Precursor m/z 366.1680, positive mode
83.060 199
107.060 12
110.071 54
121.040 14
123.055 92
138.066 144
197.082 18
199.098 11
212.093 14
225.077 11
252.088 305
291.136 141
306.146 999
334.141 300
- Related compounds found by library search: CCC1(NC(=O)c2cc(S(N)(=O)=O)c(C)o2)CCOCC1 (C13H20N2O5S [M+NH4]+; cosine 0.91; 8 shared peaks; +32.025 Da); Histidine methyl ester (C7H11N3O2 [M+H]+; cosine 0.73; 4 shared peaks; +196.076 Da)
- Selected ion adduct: [M+H]+
- Candidate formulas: C20H22F3NO2 (+1.3 ppm), C18H19N7O2 (+1.9 ppm), C9H26Cl2FN9O (-3.9 ppm); 34 CHNOPSFCl formulas within 5 ppm
- Empirical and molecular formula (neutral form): C18H19N7O2
- Formula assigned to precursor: C18H20N7O2+
- Assign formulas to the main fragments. 334.141 C17H16N7O+, 306.146 C16H16N7+, 252.088 C13H10N5O+
- Instrument: Orbitrap ID-X
- CE: NCE 20
